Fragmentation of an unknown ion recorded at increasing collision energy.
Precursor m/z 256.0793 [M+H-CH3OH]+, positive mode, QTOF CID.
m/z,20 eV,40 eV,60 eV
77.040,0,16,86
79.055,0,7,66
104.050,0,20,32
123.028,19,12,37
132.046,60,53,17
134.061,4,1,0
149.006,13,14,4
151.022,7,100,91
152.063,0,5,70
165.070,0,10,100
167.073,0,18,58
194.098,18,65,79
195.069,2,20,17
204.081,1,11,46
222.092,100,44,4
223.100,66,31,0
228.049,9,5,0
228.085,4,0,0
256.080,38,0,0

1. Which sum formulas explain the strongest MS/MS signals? 151.022 C8H7OS+, 149.006 C8H5OS+, 132.046 C8H6NO+, 123.028 C7H7S+, 104.050 C7H6N+, 79.055 C6H7+
2. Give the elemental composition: C16H17NO2S
3. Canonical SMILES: COCc1cccc(NC(=O)c2cc3c(s2)CCC3)c1
4. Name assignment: N-[3-(methoxymethyl)phenyl]-4H,5H,6H-cyclopenta[b]thiophene-2-carboxamide
